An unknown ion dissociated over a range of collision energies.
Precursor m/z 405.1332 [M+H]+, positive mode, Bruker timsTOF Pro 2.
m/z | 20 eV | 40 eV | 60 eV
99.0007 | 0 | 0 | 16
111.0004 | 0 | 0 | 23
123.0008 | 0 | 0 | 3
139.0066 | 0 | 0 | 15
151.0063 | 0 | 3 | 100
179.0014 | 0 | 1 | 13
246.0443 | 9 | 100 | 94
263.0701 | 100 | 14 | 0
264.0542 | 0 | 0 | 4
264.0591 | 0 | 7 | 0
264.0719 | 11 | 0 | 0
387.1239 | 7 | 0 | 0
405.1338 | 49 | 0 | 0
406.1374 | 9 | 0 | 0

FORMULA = C19H21ClN4O4
SMILES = c1cccc(Cl)c1-n1nc(C(=O)NC2(CC(=O)O)CCOCC2)nc1C1CC1
